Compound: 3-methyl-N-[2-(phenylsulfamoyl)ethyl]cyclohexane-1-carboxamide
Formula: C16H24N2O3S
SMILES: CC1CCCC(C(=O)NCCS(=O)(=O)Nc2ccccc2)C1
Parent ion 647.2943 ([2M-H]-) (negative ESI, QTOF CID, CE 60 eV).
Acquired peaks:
strong (>30%): 323.142
medium (5-30%): 92.049 170.026 182.029
weak (<5%): 140.110 156.014
